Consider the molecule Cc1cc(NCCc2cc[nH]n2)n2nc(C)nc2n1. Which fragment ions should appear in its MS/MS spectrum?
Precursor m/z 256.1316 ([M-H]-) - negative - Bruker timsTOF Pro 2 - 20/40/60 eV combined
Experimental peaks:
81.0456; 3 = C4H5N2-
97.0521; 27
121.0517; 5
162.0789; 94 = C7H8N5-
256.1315; 100 = C12H14N7-
Collision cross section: 161.4
